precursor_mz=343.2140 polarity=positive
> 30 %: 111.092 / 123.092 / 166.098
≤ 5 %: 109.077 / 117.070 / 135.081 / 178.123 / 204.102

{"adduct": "[M+H]+", "formula": "C19H26N4O2", "smiles": "Cc1nn(C)c(C)c1CNC(=O)N1CCOC(C)(c2ccccc2)C1", "instrument": "Bruker timsTOF Pro 2", "collision_energy": "40 eV", "ccs": "177.6"}
